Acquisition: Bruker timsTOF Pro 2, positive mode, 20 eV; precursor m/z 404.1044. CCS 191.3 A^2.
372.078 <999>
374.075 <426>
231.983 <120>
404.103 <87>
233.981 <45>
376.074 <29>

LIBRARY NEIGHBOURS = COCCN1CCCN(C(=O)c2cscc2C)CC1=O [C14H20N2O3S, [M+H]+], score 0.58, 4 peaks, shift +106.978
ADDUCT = [M+H]+
CANDIDATE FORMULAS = C16H22ClN3O5S (+0.6 ppm), C15H19F2N5O2S2 (+5.7 ppm), C17H20F3N3OS2 (-7.1 ppm); 187 CHNOPSFCl formulas within 10 ppm
FORMULA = C16H22ClN3O5S
SMILES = N(c1cc(C(=O)NCC2CCN(C(=O)OC)CC2)ccc1Cl)S(C)(=O)=O
